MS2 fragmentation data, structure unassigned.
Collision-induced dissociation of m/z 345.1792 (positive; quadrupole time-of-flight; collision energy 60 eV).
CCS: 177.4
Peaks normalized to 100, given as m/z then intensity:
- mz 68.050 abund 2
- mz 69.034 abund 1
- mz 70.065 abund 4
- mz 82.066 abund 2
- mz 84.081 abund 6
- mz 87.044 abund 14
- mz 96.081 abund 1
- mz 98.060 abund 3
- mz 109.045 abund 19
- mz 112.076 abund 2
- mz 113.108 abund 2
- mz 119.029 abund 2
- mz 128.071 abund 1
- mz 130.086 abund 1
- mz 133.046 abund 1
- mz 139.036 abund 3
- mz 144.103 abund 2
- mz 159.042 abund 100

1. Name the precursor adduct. [M+H]+
2. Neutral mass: 344.1712
3. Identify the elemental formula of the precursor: C17H24F3N2O2+
4. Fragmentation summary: 159.042 C8H6F3+, 109.045 C7H6F+, 87.044 C4H7O2+, 84.081 C5H10N+, 70.065 C4H8N+
5. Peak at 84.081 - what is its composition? C5H10N+
6. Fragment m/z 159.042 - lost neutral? C9H18N2O2
7. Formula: C17H23F3N2O2
8. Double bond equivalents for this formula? 6
9. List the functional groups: carboxylic acid; tertiary amine; benzene ring; trifluoromethyl
10. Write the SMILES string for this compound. O=C(O)CCCN1CCCN(Cc2ccc(C(F)(F)F)cc2)CC1
